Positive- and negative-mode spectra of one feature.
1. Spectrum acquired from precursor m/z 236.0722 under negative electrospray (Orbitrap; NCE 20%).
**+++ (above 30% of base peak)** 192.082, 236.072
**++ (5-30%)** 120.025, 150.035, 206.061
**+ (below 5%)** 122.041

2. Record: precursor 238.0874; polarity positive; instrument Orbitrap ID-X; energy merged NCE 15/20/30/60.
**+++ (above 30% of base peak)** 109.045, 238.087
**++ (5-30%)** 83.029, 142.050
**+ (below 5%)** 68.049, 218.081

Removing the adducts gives 237.0795 from 236.0722 as [M-H]-, 237.0801 from 238.0874 as [M+H]+.
Empirical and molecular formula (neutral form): C12H12FNO3
For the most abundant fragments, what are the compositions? from the [M-H]- precursor, 206.061 C11H9FNO2-, 192.082 C11H11FNO-, 122.041 C7H5FN-, 120.025 C7H3FN-
Propose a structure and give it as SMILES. O=C(O)C1CC(=O)N(Cc2ccccc2F)C1
